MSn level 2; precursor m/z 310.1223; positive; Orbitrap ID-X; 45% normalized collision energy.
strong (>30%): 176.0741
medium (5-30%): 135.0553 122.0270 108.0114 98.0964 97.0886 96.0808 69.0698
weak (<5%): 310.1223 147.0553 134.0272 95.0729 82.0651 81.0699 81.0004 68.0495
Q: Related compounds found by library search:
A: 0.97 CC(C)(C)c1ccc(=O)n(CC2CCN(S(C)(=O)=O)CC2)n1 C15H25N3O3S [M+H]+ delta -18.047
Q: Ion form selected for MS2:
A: [M+H]+
Q: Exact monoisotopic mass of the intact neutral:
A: 309.1147
Q: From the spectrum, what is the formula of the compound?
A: C14H19N3O3S
Q: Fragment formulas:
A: 176.0741 C7H14NO2S+, 108.0114 C2H6NO2S+, 98.0964 C6H12N+, 96.0808 C6H10N+, 69.0698 C5H9+
Q: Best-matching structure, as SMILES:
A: CS(=O)(=O)N1CCC(CNc2nc3ccccc3o2)CC1
